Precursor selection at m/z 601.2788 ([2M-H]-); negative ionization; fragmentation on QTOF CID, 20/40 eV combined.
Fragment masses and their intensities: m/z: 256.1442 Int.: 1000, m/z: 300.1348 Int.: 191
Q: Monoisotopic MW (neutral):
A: 301.1426
Q: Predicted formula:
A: C16H19N3O3
Q: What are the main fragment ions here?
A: 300.1348 C16H18N3O3-, 256.1442 C15H18N3O-
Q: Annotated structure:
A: Cc1c(C(=O)Nc2ccc(C(C)(C)C(=O)O)cc2)cnn1C
Q: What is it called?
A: 2-[4-(1,5-dimethyl-1H-pyrazole-4-amido)phenyl]-2-methylpropanoic acid
